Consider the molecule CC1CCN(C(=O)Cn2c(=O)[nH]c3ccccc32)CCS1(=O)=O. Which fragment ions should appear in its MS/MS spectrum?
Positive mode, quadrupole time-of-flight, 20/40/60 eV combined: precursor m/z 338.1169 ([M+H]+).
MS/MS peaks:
| mz | RA | Ion |
| ----- | ----- | ----- |
| 92.050 | 6 | C6H6N+ |
| 119.061 | 49 | C7H7N2+ |
| 147.056 | 100 | C8H7N2O+ |
| 164.074 | 11 | C6H14NO2S+ |
| 175.051 | 28 | C9H7N2O2+ |
| 338.117 | 30 | C15H20N3O4S+ |
